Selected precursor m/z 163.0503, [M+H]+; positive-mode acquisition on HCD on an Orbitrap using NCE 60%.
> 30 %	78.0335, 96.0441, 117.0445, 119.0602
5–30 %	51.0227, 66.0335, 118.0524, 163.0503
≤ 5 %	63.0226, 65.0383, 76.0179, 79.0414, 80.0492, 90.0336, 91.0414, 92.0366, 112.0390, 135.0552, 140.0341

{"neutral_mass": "162.0429", "precursor_ion": "C8H7N2O2+", "fragments": "135.0552 C7H7N2O+; 119.0602 C7H7N2+; 118.0524 C7H6N2+; 117.0445 C7H5N2+", "neutral_losses": "CO (carbon monoxide) to 135.0552, CO2 (carbon dioxide) to 119.0602, CH2O2 (formic acid (or H2O + CO)) to 117.0445", "formula": "C8H6N2O2", "rdbe": "7", "groups": "carboxylic acid; pyridine; imidazole", "smiles": "O=C(O)c1ccn2ccnc2c1"}
